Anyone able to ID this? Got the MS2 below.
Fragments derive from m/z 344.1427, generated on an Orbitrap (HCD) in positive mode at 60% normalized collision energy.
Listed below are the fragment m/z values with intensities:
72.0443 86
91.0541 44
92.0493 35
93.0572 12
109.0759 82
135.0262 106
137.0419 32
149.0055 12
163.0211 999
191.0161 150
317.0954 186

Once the [M+H]+ adduct is accounted for, M = 344.1427 - 1.0073 = 343.1354 Da.
Taking C18H21N3O2S from the 30 candidates at 5 ppm (-0.1 ppm error, RDBE 10).
Fragment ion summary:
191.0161 C10H7O2S+, loss of C8H15N3
163.0211 C9H7OS+, loss of C9H15N3O
137.0419 C8H9S+, loss of C10H13N3O2
135.0262 C8H7S+, loss of C10H15N3O2
109.0759 C6H9N2+, loss of C12H13NO2S
92.0493 C6H6N+, loss of C12H16N2O2S
72.0443 C3H6NO+, loss of C15H16N2OS
Which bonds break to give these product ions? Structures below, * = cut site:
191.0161 *C(=O)c1cc2c(s1)CCC(C(*)=O)C2
137.0419 *c1cc2c(s1)CCC(*)C2
135.0262 *c1cc2c(s1)CCC(*)C2
109.0759 *NCc1ccncc1
Compound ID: N2,N2-DIMETHYL-N5-[(PYRIDIN-4-YL)METHYL]-4,5,6,7-TETRAHYDRO-1-BENZOTHIOPHENE-2,5-DICARBOXAMIDE; molecular formula C18H21N3O2S; SMILES CN(C)C(=O)c1cc2c(s1)CCC(C(=O)NCc1ccncc1)C2
